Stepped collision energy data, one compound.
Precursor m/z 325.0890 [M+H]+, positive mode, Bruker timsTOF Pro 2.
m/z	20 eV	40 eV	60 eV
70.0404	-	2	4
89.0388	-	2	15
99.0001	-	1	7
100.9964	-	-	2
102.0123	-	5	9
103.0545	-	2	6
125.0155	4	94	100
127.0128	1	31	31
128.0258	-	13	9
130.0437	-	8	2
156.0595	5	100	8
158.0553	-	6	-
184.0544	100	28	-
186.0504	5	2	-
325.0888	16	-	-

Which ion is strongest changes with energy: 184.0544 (C7H10N3OS+) at the low end, 125.0155 (C7H6Cl+) at the high end.
FRAGMENTS: 184.0544 C7H10N3OS+, 156.0595 C6H10N3S+, 125.0155 C7H6Cl+, 89.0388 C7H5+
FORMULA: C14H17ClN4OS
SMILES: CCn1cnnc1SC(C)C(=O)NCc1ccc(Cl)cc1
